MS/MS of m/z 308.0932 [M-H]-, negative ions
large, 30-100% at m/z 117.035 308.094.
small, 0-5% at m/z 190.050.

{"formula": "C18H15NO4", "precursor_ion": "C18H14NO4-", "groups": "ester; amide; methoxy; benzene ring; furan", "smiles": "COC(=O)c1ccc(C)c(NC(=O)c2cc3ccccc3o2)c1", "instrument": "Bruker timsTOF Pro 2", "collision_energy": "20/40/60 eV combined", "ccs": "179.3"}
